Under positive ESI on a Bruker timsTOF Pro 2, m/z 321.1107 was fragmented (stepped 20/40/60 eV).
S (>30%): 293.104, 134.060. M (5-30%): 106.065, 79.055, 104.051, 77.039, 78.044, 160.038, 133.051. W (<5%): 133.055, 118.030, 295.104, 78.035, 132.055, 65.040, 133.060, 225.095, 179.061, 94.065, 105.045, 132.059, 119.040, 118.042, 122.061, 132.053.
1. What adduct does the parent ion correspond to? [M+H]+
2. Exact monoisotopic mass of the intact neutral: 320.1022
3. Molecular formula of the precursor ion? C16H13N6O2+
4. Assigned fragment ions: 134.060 C8H8NO+; 106.065 C7H8N+; 79.055 C6H7+
5. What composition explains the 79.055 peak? C6H7+
6. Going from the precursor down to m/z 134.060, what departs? C8H5N5O
7. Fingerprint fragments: 77.039 = phenyl
8. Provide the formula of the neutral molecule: C16H12N6O2
9. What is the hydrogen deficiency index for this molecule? 14
10. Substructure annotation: amide, benzene ring, pyridine, furan
11. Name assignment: 5-methyl-N-[4-(1H-1,2,3,4-tetrazol-1-yl)phenyl]furo[3,2-b]pyridine-2-carboxamide
12. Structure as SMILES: Cc1ccc2oc(C(=O)Nc3ccc(-n4cnnn4)cc3)cc2n1
